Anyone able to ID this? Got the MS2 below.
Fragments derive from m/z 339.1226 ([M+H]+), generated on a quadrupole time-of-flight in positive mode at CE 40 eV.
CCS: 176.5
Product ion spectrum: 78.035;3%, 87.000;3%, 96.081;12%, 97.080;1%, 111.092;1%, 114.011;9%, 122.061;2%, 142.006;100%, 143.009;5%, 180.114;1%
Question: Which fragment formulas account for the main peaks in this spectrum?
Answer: 142.006 C6H5ClNO+; 114.011 C5H5ClN+; 96.081 C6H10N+
Question: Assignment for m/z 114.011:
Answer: C5H5ClN+
Question: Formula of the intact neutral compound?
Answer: C15H19ClN4O3
Question: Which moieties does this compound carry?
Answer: amide, alcohol, piperidine, aryl chloride
Question: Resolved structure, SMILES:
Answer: Cc1noc(CC2(O)CCCN(C(=O)c3cc(Cl)cn3C)C2)n1
